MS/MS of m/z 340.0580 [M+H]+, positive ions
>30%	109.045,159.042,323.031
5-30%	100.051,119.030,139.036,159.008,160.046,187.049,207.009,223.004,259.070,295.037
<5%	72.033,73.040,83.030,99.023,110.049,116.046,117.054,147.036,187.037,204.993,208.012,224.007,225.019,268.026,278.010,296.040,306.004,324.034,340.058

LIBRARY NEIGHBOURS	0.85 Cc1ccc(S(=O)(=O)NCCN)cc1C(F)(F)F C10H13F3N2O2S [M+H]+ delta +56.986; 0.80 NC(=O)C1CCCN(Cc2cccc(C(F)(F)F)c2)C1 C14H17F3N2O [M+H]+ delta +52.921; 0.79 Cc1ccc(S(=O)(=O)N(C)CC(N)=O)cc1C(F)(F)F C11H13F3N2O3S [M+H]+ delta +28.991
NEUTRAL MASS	339.0501
FORMULA	C11H12F3N3O4S
NAME	2-[2-methyl-4-(trifluoromethyl)benzenesulfonamido]propanediamide
SMILES	c1(C)cc(C(F)(F)F)ccc1S(=O)(=O)NC(C(N)=O)C(N)=O
INSTRUMENT	Bruker timsTOF Pro 2
COLLISION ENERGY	stepped 20/40/60 eV
CCS	169.6
